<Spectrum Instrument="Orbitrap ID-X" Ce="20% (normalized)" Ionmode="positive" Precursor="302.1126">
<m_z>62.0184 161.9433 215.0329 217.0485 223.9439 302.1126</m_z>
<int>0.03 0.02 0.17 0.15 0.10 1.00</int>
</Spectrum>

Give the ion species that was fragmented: [M+H]+. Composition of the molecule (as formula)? C16H16FN3S. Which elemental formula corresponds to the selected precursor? C16H17FN3S+. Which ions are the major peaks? 217.0485 C13H10FS+, 215.0329 C13H8FS+. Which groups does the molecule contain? guanidine; benzene ring; aryl fluoride. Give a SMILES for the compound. Fc1ccc(Sc2ccccc2CNC2=NCCN2)cc1.
